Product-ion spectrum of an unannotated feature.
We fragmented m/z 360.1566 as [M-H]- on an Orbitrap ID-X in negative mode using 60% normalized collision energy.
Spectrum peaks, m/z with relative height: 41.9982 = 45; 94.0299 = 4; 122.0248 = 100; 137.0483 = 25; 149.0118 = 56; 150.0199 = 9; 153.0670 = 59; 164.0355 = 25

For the [M-H]- case the neutral comes to 360.1566 + 1.0073 = 361.1639 Da.
Accurate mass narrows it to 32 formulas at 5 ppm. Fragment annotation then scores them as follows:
C18H23N3O5 +0.3 ppm, 100%
C11H23N9O3S -1.6 ppm, 100%
C13H24ClN7O3 +2.7 ppm, 100%
Tie-break: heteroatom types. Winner C18H23N3O5 (+0.3 ppm, RDBE 9); runner-up C11H23N9O3S needs more element kinds.
Breaking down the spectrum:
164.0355 C8H6NO3-, loss of C10H16N2O2
153.0670 C7H9N2O2-, loss of C11H13NO3
150.0199 C7H4NO3-, loss of C11H18N2O2
149.0118 C7H3NO3-, loss of C11H19N2O2
137.0483 C7H7NO2-, loss of C11H15N2O3
122.0248 C6H4NO2-, loss of C12H18N2O3
41.9982 CNO-, loss of C17H22N2O4; cyanate
Annotated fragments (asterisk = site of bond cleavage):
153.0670 *N1C(=O)NC2(CCCC2)C1=O
Record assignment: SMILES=COc1ccc(NC(=O)C(C)N2C(=O)NC3(CCCC3)C2=O)cc1OC; formula=C18H23N3O5
